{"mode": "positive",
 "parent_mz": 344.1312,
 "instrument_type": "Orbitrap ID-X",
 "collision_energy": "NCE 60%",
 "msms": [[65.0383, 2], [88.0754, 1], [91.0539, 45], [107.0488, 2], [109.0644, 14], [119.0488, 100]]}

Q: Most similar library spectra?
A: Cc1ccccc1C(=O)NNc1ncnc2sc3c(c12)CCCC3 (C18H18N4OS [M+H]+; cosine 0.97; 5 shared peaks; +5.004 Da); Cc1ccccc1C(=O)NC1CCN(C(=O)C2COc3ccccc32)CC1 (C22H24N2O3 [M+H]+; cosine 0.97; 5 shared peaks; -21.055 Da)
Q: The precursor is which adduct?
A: [M+H]+
Q: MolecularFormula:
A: C19H21NO3S
Q: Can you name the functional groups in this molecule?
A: ester, amide, benzene ring, thiophene
Q: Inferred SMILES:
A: CCOC(=O)c1c(NC(=O)c2cccc(C)c2)sc2c1CCCC2
